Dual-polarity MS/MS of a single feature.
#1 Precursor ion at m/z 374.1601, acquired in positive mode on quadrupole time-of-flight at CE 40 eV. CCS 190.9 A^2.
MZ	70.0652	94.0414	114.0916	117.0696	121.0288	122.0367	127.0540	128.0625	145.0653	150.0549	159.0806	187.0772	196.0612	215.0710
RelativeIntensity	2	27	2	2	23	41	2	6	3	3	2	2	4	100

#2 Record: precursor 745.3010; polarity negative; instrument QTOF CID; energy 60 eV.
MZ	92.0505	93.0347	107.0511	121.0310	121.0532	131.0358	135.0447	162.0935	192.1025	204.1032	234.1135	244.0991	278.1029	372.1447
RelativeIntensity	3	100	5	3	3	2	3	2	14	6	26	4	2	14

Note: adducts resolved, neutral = 373.1528 from 374.1601 as [M+H]+, 373.1541 from 745.3010 as [2M-H]-.
Formula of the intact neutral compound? C20H23NO6. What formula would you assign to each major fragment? from the [2M-H]- precursor, 372.1447 C20H22NO6-; 234.1135 C13H16NO3-; 204.1032 C12H14NO2-; 192.1025 C11H14NO2-; 93.0347 C6H5O-. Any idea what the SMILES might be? Cc1oc(C(=O)N(CC(=O)O)C2CCOCC2)cc1COc1ccccc1.
